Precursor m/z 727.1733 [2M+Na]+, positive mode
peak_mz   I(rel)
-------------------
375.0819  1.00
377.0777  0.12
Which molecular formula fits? C16H20N2O3S2
MS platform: Bruker timsTOF Pro 2
Which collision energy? 40 eV
Collision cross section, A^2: 268.5
